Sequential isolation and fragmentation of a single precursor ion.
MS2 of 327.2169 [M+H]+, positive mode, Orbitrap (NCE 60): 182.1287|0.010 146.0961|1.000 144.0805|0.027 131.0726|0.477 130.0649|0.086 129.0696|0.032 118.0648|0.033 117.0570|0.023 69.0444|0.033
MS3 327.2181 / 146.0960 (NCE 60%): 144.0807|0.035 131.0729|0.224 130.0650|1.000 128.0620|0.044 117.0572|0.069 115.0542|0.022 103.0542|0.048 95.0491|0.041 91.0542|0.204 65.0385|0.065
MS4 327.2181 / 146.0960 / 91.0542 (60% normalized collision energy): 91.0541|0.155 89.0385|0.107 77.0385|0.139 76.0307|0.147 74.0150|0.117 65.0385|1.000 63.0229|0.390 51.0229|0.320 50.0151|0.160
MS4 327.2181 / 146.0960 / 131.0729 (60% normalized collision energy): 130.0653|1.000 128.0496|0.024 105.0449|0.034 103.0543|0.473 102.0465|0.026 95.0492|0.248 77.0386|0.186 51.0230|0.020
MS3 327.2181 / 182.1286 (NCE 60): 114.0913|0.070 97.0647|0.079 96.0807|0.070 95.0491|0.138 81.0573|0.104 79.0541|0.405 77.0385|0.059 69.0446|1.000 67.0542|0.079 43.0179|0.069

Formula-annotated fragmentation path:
C19H27N4O+, minus C9H15N3O gives C10H12N+, minus C3H5N gives C7H7+
C19H27N4O+, minus C9H15N3O gives C10H12N+, minus CH3 gives C9H9N+
C19H27N4O+, minus C10H11N gives C9H16N3O+
Which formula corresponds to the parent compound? C19H26N4O
Annotated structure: OC1CC(Cn2ccnc2)CC1NCc1cccc2c1NCCC2
Best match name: rac-(1R,2R)-4-[(1H-imidazol-1-yl)methyl]-2-{[(1,2,3,4-tetrahydroquinolin-8-yl)methyl]amino}cyclopentan-1-ol
